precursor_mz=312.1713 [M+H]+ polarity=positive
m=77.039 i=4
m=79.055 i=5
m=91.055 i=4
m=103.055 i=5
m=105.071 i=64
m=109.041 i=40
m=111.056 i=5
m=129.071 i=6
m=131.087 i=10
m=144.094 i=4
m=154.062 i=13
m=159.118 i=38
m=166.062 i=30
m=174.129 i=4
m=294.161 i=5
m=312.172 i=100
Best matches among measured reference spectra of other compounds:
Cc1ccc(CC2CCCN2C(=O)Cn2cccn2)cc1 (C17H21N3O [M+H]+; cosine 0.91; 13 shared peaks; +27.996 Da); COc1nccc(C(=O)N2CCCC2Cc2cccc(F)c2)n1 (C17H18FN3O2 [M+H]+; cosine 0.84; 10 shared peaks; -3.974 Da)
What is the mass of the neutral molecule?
311.1634
Give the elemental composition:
C18H21N3O2
Write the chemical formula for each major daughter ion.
166.062 C7H8N3O2+; 159.118 C12H15+; 154.062 C6H8N3O2+; 131.087 C10H11+; 129.071 C10H9+; 109.041 C5H5N2O+; 105.071 C8H9+; 79.055 C6H7+
Functional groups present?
amide; methoxy; benzene ring; pyrrolidine; pyrimidine
Structure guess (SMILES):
COc1nccc(C(=O)N2CCCC2Cc2ccc(C)cc2)n1
MS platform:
Bruker timsTOF Pro 2
CE:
stepped 20/40/60 eV
Collision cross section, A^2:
165.8
